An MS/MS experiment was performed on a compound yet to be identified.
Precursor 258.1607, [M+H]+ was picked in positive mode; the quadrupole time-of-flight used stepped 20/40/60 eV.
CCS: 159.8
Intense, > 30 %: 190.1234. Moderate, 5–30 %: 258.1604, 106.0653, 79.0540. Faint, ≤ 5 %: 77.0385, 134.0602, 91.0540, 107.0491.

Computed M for [M+H]+: 258.1607 - 1.0073 = 257.1534
We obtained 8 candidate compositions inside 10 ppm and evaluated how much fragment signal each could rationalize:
C12H20FN3O2 -2.1 ppm, 20%
C15H19N3O +2.4 ppm, 100%
C13H24NO2P -4.1 ppm, 20%
C8H16FN9 +8.4 ppm, 18%
Scoring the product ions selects C15H19N3O (mass error +2.4 ppm, RDBE 8).
Interpreting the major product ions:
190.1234 C12H16NO+, loss of C3H4N2
134.0602 C8H8NO+, loss of C7H12N2
106.0653 C7H8N+, loss of C8H12N2O
91.0540 C7H7+, loss of C8H13N3O; benzyl/tropylium
79.0540 C6H7+, loss of C9H13N3O
77.0385 C6H5+, loss of C9H15N3O; phenyl
Substructures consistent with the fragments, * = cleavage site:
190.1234 *Cc1cccc(NC(=O)C(C)(C)C)c1
134.0602 *Cc1cccc(NC(*)=O)c1
106.0653 *Cc1cccc(N*)c1
91.0540 *Cc1cccc(*)c1
All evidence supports C15H19N3O with the connectivity CC(C)(C)C(=O)Nc1cccc(Cn2cccn2)c1.
